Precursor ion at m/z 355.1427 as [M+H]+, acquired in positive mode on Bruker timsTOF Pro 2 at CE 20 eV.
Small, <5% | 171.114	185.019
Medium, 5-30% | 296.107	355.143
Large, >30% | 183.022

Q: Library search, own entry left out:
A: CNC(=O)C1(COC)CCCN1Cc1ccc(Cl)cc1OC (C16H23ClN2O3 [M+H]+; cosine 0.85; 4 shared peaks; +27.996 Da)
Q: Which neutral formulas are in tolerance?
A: C18H18F4N2O (-0.3 ppm), C17H23ClN2O4 (+2.2 ppm), C11H15F5N8 (+4.1 ppm), C17H23ClF4O (-5.5 ppm), C14H27ClN2O4S (-7.3 ppm); 77 CHNOPSFCl formulas within 10 ppm
Q: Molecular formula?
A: C17H23ClN2O4
Q: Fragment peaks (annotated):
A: 296.107 C15H19ClNO3+; 183.022 C9H8ClO2+
Q: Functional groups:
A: amide, methoxy, tertiary amine, benzene ring, pyrrolidine, aryl chloride
Q: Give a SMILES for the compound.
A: CNC(=O)C1(COC)CCCN1Cc1cc2c(cc1Cl)OCCO2
